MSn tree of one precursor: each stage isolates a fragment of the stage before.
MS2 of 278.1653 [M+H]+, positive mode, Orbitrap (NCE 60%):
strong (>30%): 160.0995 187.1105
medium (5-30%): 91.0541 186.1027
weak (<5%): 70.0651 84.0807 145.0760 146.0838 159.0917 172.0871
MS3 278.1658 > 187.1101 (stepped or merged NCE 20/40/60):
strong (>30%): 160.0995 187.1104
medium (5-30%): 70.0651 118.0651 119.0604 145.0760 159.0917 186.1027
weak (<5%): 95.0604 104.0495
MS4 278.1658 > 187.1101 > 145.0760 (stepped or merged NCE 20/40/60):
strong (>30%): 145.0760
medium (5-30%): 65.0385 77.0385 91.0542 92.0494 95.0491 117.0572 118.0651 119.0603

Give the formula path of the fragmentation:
C18H20N3+ -(C7H7)-> C11H13N3+ -(C2H4N)-> C9H9N2+
1. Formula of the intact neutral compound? C18H19N3
2. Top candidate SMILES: Cc1nc(-c2cccc(NCc3ccccc3)c2)[nH]c1C
